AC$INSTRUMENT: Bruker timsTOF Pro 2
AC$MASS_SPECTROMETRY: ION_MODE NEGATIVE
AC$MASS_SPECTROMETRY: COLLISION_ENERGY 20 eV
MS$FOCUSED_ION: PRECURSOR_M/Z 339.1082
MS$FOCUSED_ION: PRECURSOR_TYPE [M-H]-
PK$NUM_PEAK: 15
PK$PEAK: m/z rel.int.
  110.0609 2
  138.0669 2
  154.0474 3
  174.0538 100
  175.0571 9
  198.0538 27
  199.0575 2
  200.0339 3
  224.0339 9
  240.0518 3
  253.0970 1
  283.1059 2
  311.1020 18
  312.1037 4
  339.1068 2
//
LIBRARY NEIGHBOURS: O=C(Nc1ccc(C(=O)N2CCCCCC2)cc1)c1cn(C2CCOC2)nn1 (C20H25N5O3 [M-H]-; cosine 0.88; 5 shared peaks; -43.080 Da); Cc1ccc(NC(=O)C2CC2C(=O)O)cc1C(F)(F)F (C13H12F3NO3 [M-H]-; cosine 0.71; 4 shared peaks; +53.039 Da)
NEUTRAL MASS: 340.1147
FORMULA: C15H15F3N4O2
FRAGMENTS: 174.0538 C8H7F3N-, 154.0474 C8H6F2N-
RDBE: 9
SMILES: Cc1ccc(C(F)(F)F)cc1NC(=O)c1cn(C2CCOC2)nn1
